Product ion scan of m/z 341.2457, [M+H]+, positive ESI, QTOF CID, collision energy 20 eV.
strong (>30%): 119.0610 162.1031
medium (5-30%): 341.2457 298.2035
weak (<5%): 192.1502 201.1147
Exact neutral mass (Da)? 340.2375
Interpreted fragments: 298.2035 C17H24N5+, 162.1031 C9H12N3+, 119.0610 C7H7N2+
m/z 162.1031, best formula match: C9H12N3+
Formula: C19H28N6
Notes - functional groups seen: tertiary amine; nitrile; piperidine; pyrazole
Structure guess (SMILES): CN(Cc1cc(C#N)n(C)c1)CC1CCCN(C)C1c1ccnn1C
